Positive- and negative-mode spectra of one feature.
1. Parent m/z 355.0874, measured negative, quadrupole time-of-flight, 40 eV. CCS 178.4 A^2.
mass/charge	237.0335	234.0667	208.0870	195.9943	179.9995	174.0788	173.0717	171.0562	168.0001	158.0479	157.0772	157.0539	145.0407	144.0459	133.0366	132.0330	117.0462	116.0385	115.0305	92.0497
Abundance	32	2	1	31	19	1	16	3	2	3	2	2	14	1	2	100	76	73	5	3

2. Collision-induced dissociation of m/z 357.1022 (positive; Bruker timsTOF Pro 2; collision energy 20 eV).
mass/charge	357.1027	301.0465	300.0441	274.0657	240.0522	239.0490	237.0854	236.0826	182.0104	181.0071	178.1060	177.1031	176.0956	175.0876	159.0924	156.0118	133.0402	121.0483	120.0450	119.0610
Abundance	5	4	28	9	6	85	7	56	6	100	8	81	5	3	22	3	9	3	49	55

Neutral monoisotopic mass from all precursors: 356.0947 from 355.0874 as [M-H]-; 356.0949 from 357.1022 as [M+H]+.
Top-ranked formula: C17H16N4O3S
Annotate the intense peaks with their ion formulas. from the [M-H]- precursor, 237.0335 C10H9N2O3S-; 195.9943 C7H4N2O3S-; 132.0330 C7H4N2O-; 117.0462 C7H5N2-; 116.0385 C7H4N2-
Inferred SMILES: C=CCNC(=O)c1ccccc1NS(=O)(=O)c1c[nH]c2ncccc12
